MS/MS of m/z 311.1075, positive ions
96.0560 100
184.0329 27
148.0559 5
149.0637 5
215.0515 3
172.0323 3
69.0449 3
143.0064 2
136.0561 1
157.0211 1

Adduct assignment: [M+H]+. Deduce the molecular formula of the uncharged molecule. C14H16ClFN4O. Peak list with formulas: 184.0329 C9H8ClFN+, 149.0637 C9H8FN+, 148.0559 C9H7FN+, 96.0560 C4H6N3+. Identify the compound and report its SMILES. C1CN(Cc2cnn(C)n2)CC(c2ccc(F)cc2Cl)O1. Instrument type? Bruker timsTOF Pro 2. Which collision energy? 40 eV. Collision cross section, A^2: 169.2.
